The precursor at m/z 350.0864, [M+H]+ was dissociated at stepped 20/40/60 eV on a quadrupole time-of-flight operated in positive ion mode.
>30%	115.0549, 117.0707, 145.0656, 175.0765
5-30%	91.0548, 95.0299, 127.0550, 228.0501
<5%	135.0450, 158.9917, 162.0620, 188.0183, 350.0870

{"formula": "C17H16FNO4S", "smiles": "O=S(=O)(c1cccc(F)c1)N1CCCC1c1ccc2c(c1)OCO2"}
